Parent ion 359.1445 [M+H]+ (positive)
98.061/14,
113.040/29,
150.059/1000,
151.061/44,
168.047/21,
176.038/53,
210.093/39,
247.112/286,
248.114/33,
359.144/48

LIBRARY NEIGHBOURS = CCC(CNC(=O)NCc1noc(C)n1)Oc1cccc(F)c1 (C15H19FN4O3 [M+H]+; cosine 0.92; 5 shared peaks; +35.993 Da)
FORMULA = C16H23FN2O4S
PRECURSOR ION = C16H24FN2O4S+
SMILES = CCC(CNC(=O)N1CCS(=O)(=O)CC1C)Oc1cccc(F)c1
INSTRUMENT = Bruker timsTOF Pro 2
COLLISION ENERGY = 20 eV
CCS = 184.2
